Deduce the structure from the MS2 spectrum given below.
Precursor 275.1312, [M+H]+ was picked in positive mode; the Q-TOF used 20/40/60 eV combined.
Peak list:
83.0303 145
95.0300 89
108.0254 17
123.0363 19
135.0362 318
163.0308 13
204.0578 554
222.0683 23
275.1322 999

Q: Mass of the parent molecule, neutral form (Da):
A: 274.1230
Q: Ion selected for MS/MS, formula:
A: C14H16FN4O+
Q: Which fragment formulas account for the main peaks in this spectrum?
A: 204.0578 C10H7FN3O+; 95.0300 C6H4F+
Q: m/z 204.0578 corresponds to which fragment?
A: C10H7FN3O+
Q: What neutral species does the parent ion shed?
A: C4H9N (pyrrolidine) to 204.0578
Q: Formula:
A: C14H15FN4O
Q: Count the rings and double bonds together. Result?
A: 9
Q: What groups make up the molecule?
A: amide, benzene ring, pyrrolidine, aryl fluoride
Q: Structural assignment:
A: Cc1nc(C(=O)N2CCCC2)nn1-c1ccc(F)cc1
Q: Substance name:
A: 1-(4-fluorophenyl)-5-methyl-3-(pyrrolidine-1-carbonyl)-1H-1,2,4-triazole
